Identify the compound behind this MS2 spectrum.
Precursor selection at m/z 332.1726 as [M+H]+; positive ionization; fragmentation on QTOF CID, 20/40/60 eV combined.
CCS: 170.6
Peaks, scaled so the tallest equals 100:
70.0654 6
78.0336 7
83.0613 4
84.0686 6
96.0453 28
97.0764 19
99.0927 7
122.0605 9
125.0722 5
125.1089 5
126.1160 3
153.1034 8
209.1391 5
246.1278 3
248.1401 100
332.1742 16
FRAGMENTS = 248.1401 C13H18N3O2+, 153.1034 C8H13N2O+, 122.0605 C7H8NO+, 97.0764 C5H9N2+, 96.0453 C5H6NO+
FORMULA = C16H21N5O3
RDBE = 9
GROUPS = amide, tertiary amine, pyridine, piperazine
SMILES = Cc1nc(CN2CCN(C(=O)C(C)Oc3cccnc3)CC2)no1
NAME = 1-{4-[(5-methyl-1,2,4-oxadiazol-3-yl)methyl]piperazin-1-yl}-2-(pyridin-3-yloxy)propan-1-one
